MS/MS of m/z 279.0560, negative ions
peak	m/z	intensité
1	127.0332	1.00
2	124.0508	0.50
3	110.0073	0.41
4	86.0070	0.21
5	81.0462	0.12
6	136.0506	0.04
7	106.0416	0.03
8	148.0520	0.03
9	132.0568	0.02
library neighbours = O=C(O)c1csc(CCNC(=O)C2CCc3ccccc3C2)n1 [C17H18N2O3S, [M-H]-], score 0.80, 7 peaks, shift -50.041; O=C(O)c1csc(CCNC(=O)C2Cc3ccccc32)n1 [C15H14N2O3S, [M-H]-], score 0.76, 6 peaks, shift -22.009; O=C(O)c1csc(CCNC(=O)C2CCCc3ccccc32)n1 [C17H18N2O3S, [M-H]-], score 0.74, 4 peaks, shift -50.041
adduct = [M-H]-
candidate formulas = C11H18ClO4P (+0.5 ppm), C11H12N4O3S (+0.9 ppm), C10H14ClFN2O4 (+2.4 ppm), C9H17N2O4PS (-5.0 ppm), C13H10F2N2O3 (-9.5 ppm); 45 CHNOPSFCl formulas within 10 ppm
formula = C11H12N4O3S
fragments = 127.0332 C5H7N2S-; 124.0508 C5H6N3O-; 110.0073 C5H4NS-
groups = carboxylic acid, amide, pyrazole, thiazole
smiles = C(Cc1nc(C(=O)O)cs1)NC(=O)c1cc(C)[nH]n1
instrument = Bruker timsTOF Pro 2
collision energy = 40 eV
ccs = 163.7
